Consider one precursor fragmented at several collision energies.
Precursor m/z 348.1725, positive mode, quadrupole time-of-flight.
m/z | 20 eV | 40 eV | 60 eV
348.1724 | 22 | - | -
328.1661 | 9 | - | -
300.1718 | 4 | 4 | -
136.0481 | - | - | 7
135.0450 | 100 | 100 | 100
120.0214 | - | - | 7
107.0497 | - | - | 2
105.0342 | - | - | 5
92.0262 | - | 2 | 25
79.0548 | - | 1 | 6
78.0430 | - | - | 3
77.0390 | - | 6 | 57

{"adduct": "[M+H]+", "formula": "C18H22FN3O3", "smiles": "c1cccc(-c2nc(C3CCN(C(=O)C(C)(C)F)CC3)no2)c1OC"}
